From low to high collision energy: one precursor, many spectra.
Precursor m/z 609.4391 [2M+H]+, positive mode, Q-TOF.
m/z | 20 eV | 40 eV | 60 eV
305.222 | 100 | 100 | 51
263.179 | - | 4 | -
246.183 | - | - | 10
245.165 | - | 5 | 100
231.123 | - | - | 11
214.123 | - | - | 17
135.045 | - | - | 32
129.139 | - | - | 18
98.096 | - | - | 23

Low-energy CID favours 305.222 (C18H29N2O2+), whereas high-energy CID favours 245.165 (C15H21N2O+).
1. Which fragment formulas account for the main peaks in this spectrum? 305.222 C18H29N2O2+, 246.183 C16H24NO+, 245.165 C15H21N2O+, 214.123 C14H16NO+, 135.045 C8H7O2+, 129.139 C7H17N2+, 98.096 C6H12N+
2. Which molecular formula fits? C18H28N2O2
3. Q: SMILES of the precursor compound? CNCC1CCCN(C(=O)Cc2ccccc2OC(C)C)C1
4. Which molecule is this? 1-{3-[(methylamino)methyl]piperidin-1-yl}-2-[2-(propan-2-yloxy)phenyl]ethan-1-one
